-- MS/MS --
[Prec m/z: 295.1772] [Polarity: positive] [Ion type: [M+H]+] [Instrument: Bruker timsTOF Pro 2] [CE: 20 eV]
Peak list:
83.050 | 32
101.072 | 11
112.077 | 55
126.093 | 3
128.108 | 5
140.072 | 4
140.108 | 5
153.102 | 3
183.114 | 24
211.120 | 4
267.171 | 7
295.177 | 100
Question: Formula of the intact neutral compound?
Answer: C14H22N4O3
Question: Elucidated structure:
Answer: O=C(Cn1cc(CCCO)nn1)N1CCOCC1C1CC1
